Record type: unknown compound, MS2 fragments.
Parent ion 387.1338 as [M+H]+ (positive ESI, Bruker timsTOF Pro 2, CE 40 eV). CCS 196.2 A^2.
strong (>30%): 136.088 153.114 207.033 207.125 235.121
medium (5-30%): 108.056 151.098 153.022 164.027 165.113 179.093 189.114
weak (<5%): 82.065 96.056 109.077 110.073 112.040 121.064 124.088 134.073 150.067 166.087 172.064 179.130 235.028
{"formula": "C18H19ClN6O2", "smiles": "O=C(CCc1nc(-c2ccc(Cl)cc2)no1)N1CCC(c2nnc[nH]2)CC1", "name": "3-[3-(4-chlorophenyl)-1,2,4-oxadiazol-5-yl]-1-[4-(4H-1,2,4-triazol-3-yl)piperidin-1-yl]propan-1-one"}
